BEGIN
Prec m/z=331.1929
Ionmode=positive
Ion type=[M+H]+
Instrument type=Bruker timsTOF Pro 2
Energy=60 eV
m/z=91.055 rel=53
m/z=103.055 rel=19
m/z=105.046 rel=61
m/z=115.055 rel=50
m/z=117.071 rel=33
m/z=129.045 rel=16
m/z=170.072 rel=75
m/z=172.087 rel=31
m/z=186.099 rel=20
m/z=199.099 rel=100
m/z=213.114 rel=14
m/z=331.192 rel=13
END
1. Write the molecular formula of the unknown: C21H22N4
2. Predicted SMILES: Cc1cc(N2CCC(c3ccccc3)CC2)nc(-c2ccncc2)n1
3. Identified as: 4-methyl-6-(4-phenylpiperidin-1-yl)-2-(pyridin-4-yl)pyrimidine
